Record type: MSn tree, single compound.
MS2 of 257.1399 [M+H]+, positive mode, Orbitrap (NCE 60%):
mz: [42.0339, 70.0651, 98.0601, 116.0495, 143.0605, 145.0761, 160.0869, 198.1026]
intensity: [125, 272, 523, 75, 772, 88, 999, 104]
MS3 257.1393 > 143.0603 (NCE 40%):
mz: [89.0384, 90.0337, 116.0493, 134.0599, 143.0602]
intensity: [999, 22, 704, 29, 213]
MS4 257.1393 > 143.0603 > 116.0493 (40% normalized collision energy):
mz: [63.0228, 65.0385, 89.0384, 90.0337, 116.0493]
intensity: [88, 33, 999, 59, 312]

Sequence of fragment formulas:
C14H17N4O+ -(C5H10N2O)-> C9H7N2+ -(CHN)-> C8H6N+
Anyone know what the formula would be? C14H16N4O
Give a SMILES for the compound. Cc1ccc2ncnc(NC3CC(=O)N(C)C3)c2c1
